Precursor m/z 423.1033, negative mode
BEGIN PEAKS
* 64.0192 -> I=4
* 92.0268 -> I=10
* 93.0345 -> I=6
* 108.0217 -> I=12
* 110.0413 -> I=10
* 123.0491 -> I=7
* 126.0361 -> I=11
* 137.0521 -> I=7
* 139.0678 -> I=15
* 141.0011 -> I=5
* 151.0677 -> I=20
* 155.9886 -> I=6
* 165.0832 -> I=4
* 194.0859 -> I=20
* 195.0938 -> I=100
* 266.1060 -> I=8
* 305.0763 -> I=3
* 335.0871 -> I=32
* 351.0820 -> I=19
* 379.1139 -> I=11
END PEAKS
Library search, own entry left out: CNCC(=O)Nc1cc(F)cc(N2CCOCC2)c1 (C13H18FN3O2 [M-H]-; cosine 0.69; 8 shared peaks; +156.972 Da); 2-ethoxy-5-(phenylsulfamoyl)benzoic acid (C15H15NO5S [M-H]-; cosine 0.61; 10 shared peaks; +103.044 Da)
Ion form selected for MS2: [M-H]-
Neutral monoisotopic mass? 424.1104
Predicted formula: C19H21FN2O6S
Which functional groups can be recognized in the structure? carboxylic acid, aniline nitrogen, sulfonamide, benzene ring, morpholine, aryl fluoride
2D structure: c1cc(OCC)c(C(=O)O)cc1S(=O)(=O)Nc1cc(F)cc(N2CCOCC2)c1
Instrument: Orbitrap ID-X, MSn scans merged into one pseudo-MS2
Which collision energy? NCE 15/20/30/40/60 merged
